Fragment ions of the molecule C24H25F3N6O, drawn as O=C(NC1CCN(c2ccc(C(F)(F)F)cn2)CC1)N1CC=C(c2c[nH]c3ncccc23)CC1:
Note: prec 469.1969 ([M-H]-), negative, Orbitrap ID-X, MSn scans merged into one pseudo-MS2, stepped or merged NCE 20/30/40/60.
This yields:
#1 141.0458: 20
#2 154.0536: 8
#3 167.0614: 3
#4 169.0770: 100
